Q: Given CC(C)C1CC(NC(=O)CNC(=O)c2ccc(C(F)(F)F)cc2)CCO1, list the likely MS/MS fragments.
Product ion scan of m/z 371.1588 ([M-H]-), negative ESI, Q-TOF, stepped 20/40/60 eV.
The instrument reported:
371.1592|100
326.1060|3
228.0276|8
197.1320|5
197.1231|3
182.9888|4
145.0279|34
130.0667|5
Ion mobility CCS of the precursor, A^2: 192.9
